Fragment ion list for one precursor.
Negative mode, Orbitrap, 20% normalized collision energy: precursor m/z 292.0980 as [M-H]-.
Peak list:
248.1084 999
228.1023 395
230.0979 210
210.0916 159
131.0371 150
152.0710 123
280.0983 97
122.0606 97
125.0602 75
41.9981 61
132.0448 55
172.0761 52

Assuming [M-H]-, what neutral mass results? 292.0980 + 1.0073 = 293.1053 Da.
My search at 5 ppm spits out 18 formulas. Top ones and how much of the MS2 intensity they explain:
C9H17FN5O3P -0.1 ppm, 47%
C18H15NO3 +0.3 ppm, 47%
C10H17ClFN5O2 -0.7 ppm, 45%
C15H16FNO4 -3.6 ppm, 100%
C7H18ClF2N5O3 -4.6 ppm, 82%
Formula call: C15H16FNO4 | -3.6 ppm | RDBE 8
Fragment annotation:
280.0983 C14H15FNO4-, loss of C
248.1084 C14H15FNO2-, loss of carbon dioxide (CO2)
230.0979 C14H13FNO-, loss of CH2O3
228.1023 C14H14NO2-, loss of CHFO2
210.0916 C14H12NO-, loss of CH3FO3
152.0710 C8H10NO2-, loss of C7H5FO2
131.0371 C8H5NO-, loss of C7H10FO3
125.0602 C7H9O2-, loss of C8H6FNO2
122.0606 C7H8NO-, loss of C8H7FO3
For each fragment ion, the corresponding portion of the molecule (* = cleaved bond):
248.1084 *C(NC(=O)C1CC2CCC1O2)c1ccccc1F
228.1023 *c1ccccc1C(*)NC(=O)C1CC2CCC1O2
152.0710 *C(*)NC(=O)C1CC2CCC1O2
125.0602 *C(=O)C1CC2CCC1O2
So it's O=C(O)C(NC(=O)C1CC2CCC1O2)c1ccccc1F, which fits C15H16FNO4.
